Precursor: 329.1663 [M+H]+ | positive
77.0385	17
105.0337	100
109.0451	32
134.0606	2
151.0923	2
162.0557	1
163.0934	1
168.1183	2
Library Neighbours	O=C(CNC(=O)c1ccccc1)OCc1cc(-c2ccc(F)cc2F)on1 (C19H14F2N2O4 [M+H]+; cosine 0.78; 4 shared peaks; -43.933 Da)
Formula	C19H21FN2O2
Fragments	109.0451 C7H6F+, 105.0337 C7H5O+, 77.0385 C6H5+
Groups	amide, benzene ring, aryl fluoride
Smiles	CC(CCc1cccc(F)c1)NC(=O)CNC(=O)c1ccccc1
Instrument	Bruker timsTOF Pro 2
Collision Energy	40 eV
Ccs	173.4
